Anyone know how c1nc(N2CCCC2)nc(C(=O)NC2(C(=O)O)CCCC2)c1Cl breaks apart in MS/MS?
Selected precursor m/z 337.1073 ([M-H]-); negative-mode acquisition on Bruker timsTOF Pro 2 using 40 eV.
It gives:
148.0884 [2] = C8H10N3- | 182.0497 [4] = C8H9ClN3- | 203.0934 [11] = C10H11N4O- | 215.0948 [5] | 228.1013 [63] | 229.1095 [29] = C12H13N4O- | 229.1453 [22] = C13H17N4- | 257.1400 [100] = C14H17N4O-
